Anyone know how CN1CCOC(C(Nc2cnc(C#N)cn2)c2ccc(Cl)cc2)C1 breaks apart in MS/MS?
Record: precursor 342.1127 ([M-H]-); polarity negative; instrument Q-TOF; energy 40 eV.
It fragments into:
+++ [30-100%]: 242.0366 | ++ [5-30%]: 267.0430 [C14H8ClN4-] 268.0518 | + [0-5%]: 119.0353 [C5H3N4-] 232.0765
CCS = 250.8
